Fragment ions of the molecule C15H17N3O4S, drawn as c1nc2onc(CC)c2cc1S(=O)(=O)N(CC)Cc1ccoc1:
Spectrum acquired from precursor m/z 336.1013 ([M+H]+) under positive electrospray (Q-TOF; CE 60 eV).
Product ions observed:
strong (>30%): 81.034 [C5H5O+] 120.032 [C6H4N2O+] 124.076 [C7H10NO+]
medium (5-30%): 64.018 [C4H2N+] 69.033 [C4H5O+] 80.013 82.029 91.029 [C5H3N2+] 92.037 [C5H4N2+] 93.045 [C5H5N2+] 96.044 [C5H6NO+] 103.029 [C6H3N2+] 107.024 109.039 119.024 [C6H3N2O+] 137.035
weak (<5%): 77.038 80.049 [C5H6N+]
CCS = 171.2
